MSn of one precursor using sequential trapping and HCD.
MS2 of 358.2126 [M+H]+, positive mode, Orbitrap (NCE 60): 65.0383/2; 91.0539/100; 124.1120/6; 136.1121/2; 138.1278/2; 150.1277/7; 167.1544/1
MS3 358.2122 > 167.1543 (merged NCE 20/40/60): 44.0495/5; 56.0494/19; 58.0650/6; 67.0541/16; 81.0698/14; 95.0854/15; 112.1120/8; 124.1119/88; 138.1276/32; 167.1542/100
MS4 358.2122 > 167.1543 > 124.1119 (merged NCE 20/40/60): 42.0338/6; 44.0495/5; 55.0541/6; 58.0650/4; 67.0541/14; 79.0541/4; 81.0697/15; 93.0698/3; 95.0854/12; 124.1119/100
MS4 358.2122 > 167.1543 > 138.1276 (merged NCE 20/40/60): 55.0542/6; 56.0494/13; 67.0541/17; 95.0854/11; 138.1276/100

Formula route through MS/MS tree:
C20H28N3O3+ -(C10H9NO3)-> C10H19N2+ -(C2H5N)-> C8H14N+
C20H28N3O3+ -(C10H9NO3)-> C10H19N2+ -(CH3N)-> C9H16N+
FORMULA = C20H27N3O3
SMILES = O=C(NCC(=O)N1CC(N2CC3CCCC3C2)C1)OCc1ccccc1
